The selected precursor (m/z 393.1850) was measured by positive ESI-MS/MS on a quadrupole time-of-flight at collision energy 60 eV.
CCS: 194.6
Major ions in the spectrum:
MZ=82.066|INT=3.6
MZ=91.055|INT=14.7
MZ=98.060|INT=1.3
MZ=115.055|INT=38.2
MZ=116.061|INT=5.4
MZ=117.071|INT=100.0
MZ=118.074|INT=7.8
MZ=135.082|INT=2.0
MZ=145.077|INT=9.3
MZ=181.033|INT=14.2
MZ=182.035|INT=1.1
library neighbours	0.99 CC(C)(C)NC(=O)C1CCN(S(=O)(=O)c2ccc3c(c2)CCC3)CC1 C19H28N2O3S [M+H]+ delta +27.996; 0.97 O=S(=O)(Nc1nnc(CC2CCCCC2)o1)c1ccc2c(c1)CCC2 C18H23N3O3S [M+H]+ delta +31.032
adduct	[M+H]+
neutral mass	392.1770
candidate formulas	C16H31ClF2O6 (0.0 ppm), C20H28N2O4S (+1.9 ppm), C23H24F4O (+3.6 ppm), C10H30ClN8O4P (-9.9 ppm); 102 CHNOPSFCl formulas within 10 ppm
formula	C20H28N2O4S
diagnostic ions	91.055 = benzyl/tropylium
groups	amide, sulfonamide, benzene ring, piperidine
smiles	O=C(NCC1CCOC1)C1CCN(S(=O)(=O)c2ccc3c(c2)CCC3)CC1
